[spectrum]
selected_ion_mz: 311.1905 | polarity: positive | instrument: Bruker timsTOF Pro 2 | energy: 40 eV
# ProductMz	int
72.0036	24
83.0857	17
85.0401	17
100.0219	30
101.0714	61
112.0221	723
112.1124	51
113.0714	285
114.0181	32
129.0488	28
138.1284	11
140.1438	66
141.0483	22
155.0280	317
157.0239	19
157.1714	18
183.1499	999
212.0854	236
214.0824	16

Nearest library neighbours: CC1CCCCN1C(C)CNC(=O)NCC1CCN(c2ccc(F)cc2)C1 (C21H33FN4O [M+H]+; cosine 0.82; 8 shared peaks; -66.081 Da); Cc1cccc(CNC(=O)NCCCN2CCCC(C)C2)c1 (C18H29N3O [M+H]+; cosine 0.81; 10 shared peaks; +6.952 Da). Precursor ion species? [M+H]+. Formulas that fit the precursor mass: C15H26N4OS (+1.6 ppm), C12H27FN4O2S (-2.1 ppm), C10H21F3N8 (-2.9 ppm), C20H23FN2 (-4.2 ppm); 19 CHNOPSFCl formulas within 10 ppm. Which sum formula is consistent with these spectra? C15H26N4OS. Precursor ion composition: C15H27N4OS+. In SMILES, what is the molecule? CC1CCCCN1CCCNC(=O)NCc1nc(C)cs1.
